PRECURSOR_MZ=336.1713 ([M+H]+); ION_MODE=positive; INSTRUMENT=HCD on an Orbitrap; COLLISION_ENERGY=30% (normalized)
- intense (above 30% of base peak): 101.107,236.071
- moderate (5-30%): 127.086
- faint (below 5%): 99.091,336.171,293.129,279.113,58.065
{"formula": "C20H21N3O2", "smiles": "CN1CCN(C(=O)c2cc3cc(Oc4ccccc4)ccc3[nH]2)CC1"}
